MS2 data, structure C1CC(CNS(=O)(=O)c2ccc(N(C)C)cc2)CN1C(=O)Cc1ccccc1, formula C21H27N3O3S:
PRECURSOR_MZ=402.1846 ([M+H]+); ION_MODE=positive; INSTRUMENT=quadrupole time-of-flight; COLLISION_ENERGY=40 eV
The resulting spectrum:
79.055=3,
91.055=3,
105.058=4,
120.082=100,
136.077=91,
184.043=13
